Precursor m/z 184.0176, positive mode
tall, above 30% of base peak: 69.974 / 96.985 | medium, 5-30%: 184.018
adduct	[M+H]+
formula	C6H5N3O2S
smiles	Cc1nn2cc(C(=O)O)nc2s1
instrument	Orbitrap ID-X
collision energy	NCE 60
